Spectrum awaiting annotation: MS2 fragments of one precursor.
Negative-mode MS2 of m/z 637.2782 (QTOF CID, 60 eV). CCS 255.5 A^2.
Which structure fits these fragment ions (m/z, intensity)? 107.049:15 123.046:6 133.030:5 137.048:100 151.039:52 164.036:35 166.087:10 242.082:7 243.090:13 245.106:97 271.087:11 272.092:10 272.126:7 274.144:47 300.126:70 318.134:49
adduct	[2M-H]-
neutral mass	319.1420
fragments	318.134 C17H20NO5-, 300.126 C17H18NO4-, 274.144 C16H20NO3-, 151.039 C8H7O3-, 137.048 C7H7NO2-
formula	C17H21NO5
groups	carboxylic acid, amide, alcohol, benzene ring
smiles	CCOc1ccc(NC(=O)C2CC=CCC2C(=O)O)cc1CO
name	6-{[4-ethoxy-3-(hydroxymethyl)phenyl]carbamoyl}cyclohex-3-ene-1-carboxylic acid
